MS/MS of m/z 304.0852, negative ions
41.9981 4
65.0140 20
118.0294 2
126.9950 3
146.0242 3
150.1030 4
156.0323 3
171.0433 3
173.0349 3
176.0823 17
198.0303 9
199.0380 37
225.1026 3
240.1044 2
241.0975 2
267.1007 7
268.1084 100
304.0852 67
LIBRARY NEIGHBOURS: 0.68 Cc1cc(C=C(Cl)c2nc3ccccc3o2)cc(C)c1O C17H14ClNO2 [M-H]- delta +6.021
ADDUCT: [M-H]-
FORMULA: C15H16ClN3O2
PRECURSOR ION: C15H15ClN3O2-
FRAGMENTS: 268.1084 C15H14N3O2-; 199.0380 C10H5N3O2-; 198.0303 C10H4N3O2-; 176.0823 C9H10N3O-; 65.0140 C3HN2-
NAME: 2-chloro-N-(5-cyclopentyl-1H-pyrazol-3-yl)-5-hydroxybenzamide
SMILES: c1(C2CCCC2)cc(NC(=O)c2cc(O)ccc2Cl)n[nH]1
INSTRUMENT: Orbitrap ID-X
COLLISION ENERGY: merged NCE 20/30/60
